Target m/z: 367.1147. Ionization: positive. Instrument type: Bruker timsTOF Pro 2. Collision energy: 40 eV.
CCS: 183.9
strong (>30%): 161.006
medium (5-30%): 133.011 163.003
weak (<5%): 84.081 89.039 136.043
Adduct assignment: [M+H]+. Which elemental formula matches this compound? C17H22N2O3S2. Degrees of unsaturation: 8. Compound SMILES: O=C(NC1CCN(S(=O)(=O)CCC)CC1)c1cc2ccccc2s1.
